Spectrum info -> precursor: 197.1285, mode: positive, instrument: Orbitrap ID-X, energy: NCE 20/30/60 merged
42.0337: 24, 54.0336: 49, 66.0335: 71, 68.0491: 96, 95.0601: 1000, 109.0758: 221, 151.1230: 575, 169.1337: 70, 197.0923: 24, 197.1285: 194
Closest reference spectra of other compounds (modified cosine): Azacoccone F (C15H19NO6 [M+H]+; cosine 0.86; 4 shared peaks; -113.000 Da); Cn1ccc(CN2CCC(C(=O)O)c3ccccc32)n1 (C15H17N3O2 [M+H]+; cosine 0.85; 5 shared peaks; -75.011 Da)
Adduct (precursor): [M+H]+
Provide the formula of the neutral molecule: C10H16N2O2
What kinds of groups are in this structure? carboxylic acid; pyrazole
So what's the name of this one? 2-[4-(2,2-dimethylpropyl)-1H-pyrazol-3-yl]acetic acid
2D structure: CC(C)(C)Cc1cn[nH]c1CC(=O)O
